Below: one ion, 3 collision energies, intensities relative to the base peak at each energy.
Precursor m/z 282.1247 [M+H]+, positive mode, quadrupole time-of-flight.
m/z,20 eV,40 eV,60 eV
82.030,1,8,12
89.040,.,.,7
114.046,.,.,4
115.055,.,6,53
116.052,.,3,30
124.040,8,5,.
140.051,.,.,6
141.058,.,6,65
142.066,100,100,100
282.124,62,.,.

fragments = 142.066 C10H8N+, 141.058 C10H7N+, 82.030 C4H4NO+
formula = C16H15N3O2
smiles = c12ncccc1cccc2CNC(=O)c1c(C)noc1C
